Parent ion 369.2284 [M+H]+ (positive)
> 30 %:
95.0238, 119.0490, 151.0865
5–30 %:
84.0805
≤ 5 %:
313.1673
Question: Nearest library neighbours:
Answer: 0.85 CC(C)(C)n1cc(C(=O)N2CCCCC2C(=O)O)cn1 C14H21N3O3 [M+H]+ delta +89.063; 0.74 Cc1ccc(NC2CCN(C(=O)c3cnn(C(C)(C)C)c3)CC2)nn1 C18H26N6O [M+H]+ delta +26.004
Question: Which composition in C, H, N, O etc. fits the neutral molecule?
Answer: C21H28N4O2
Question: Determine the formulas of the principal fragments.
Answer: 151.0865 C8H11N2O+; 119.0490 C8H7O+; 95.0238 C4H3N2O+
Question: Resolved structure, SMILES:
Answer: Cc1ccccc1C(=O)NC1CCN(C(=O)c2cnn(C(C)(C)C)c2)CC1
Question: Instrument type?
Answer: Orbitrap ID-X
Question: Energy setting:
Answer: NCE 30
